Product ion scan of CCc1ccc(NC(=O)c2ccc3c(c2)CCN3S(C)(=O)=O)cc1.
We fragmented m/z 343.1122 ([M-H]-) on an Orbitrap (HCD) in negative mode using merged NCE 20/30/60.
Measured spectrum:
Tall (over 30%): 263.1189,264.1267,343.1121 | Medium (5 to 30%): 116.0501,196.0434 | Short (up to 5%): 237.1155
